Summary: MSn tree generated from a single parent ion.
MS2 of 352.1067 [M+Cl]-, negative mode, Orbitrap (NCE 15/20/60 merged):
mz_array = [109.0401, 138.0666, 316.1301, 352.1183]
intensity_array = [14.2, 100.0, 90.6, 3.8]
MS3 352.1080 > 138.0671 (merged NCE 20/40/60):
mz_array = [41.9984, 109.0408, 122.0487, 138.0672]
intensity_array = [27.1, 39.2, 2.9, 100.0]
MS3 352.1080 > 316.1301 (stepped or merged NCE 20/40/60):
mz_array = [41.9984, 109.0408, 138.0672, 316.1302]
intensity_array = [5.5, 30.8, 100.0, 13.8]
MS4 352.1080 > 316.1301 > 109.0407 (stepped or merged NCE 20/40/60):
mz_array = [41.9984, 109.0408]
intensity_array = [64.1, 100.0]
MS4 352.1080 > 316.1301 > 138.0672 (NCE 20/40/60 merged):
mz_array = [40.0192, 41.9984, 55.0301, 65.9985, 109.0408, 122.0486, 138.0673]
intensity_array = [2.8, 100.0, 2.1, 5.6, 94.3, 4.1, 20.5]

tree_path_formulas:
C16H19ClN3O4- -(C10H11ClO3)-> C6H8N3O-
C16H19ClN3O4- -(ClH)-> C16H18N3O4- -(C11H13NO3)-> C5H5N2O-
C16H19ClN3O4- -(ClH)-> C16H18N3O4- -(C10H10O3)-> C6H8N3O-
Formula	C16H19N3O4
Smiles	COc1ccc(CC(=O)NCc2nc(=O)cc(C)[nH]2)cc1OC
